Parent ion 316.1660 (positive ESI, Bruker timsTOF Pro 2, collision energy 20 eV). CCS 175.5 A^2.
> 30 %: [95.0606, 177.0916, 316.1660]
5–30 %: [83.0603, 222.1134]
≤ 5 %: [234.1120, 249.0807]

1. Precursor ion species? [M+H]+
2. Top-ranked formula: C17H21N3O3
3. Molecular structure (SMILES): c1[nH]nc(C)c1CNC(=O)C(C)(C)c1ccc2c(c1)OCCO2
